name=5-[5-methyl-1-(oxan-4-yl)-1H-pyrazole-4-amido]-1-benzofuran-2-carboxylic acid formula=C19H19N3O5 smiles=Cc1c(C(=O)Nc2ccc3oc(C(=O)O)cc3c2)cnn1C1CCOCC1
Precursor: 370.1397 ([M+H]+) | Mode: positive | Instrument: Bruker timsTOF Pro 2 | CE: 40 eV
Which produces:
80.0130 (0.02) 83.0607 (0.04) 85.0645 (0.03) 95.0606 (0.03) 106.0649 (0.03) 109.0405 (1.00) 121.0402 (0.13) 134.0610 (0.02)
160.0394 (0.04) 163.0867 (0.03) 176.0353 (0.10) 178.0511 (0.27) 190.0502 (0.05) 193.0987 (0.40) 216.0294 (0.02) 228.0299 (0.34)
268.0746 (0.09) 269.0579 (0.02) 286.0835 (0.63) 298.0833 (0.15)
CCS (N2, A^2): 195.8
